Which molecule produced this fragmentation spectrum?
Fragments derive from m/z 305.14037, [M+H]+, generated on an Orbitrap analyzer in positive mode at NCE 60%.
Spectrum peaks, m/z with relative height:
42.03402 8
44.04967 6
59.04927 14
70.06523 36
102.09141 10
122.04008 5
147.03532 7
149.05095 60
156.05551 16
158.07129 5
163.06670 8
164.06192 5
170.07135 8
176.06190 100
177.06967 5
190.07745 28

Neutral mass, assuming [M+H]+: 305.14037 - 1.0073 = 304.1331 Da.
Taking C15H17FN4O2 from the 19 candidates at 5 ppm (-1.5 ppm error, RDBE 9).
The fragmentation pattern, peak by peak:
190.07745 C10H9FN3+, loss of C5H9NO2
176.06190 C9H7FN3+, loss of C6H11NO2
170.07135 C10H8N3+, loss of C5H10FNO2
156.05551 C9H6N3+, loss of C6H12FNO2
149.05095 C8H6FN2+, loss of C7H12N2O2
102.09141 C5H12NO+, loss of C10H6FN3O
70.06523 C4H8N+, loss of C11H10FN3O2
59.04927 C3H7O+, loss of C12H11FN4O
42.03402 C2H4N+, loss of C13H14FN3O2
Annotation: COCCN1CCN(c2ncnc3cccc(F)c23)CC1=O, C15H17FN4O2
